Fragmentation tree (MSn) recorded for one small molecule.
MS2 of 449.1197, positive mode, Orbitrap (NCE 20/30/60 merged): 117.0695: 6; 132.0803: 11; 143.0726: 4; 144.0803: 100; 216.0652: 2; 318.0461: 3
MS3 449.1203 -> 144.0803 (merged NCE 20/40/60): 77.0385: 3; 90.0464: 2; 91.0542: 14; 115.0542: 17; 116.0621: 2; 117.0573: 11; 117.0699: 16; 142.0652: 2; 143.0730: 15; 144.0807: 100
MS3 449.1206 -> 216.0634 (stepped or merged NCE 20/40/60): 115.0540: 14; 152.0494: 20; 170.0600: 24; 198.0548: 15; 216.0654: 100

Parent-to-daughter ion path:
C21H25N2O5S2+ -(C11H15NO5S2)-> C10H10N+
1. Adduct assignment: [M+H]+
2. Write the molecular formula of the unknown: C21H24N2O5S2
3. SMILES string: COc1ccc(S(=O)(=O)C2CS(=O)(=O)CC2NCCc2c[nH]c3ccccc23)cc1
